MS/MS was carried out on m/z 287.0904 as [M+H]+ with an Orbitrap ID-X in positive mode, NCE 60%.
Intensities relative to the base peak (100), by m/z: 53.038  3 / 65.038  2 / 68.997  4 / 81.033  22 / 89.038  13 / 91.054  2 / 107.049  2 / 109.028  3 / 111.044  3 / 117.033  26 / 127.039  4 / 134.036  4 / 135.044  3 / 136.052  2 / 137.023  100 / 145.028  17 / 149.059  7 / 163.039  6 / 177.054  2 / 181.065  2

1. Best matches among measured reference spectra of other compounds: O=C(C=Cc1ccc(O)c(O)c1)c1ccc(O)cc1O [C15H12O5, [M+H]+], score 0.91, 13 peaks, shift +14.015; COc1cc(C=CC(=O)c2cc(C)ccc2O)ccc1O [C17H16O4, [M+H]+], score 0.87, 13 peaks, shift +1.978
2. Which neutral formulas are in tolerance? C9H11FN6O4 (+1.9 ppm), C10H7FN10 (-2.8 ppm), C16H14O5 (-3.5 ppm); 20 CHNOPSFCl formulas within 5 ppm
3. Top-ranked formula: C16H14O5
4. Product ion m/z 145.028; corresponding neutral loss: C7H10O3
